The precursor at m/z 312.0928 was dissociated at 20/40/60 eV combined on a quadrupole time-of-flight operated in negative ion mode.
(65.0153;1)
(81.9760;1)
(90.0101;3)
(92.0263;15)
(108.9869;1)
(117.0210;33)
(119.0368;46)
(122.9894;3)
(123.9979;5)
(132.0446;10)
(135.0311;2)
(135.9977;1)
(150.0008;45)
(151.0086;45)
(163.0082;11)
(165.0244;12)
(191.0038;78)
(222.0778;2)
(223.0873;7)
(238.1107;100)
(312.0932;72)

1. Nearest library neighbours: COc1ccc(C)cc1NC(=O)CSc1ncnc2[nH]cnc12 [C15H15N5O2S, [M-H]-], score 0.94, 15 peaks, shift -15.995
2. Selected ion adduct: [M-H]-
3. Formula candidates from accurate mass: C15H15N5OS (+1.1 ppm), C10H10F3N9 (-3.4 ppm), C9H18Cl2FN7 (+5.1 ppm), C11H18ClF6N (-10.0 ppm); 45 CHNOPSFCl formulas within 10 ppm
4. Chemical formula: C15H15N5OS
5. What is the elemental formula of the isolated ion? C15H14N5OS-
6. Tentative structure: CCc1cccc(NC(=O)CSc2ncnc3nc[nH]c23)c1
7. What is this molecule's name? N-(3-ethylphenyl)-2-(7H-purin-6-ylsulfanyl)acetamide
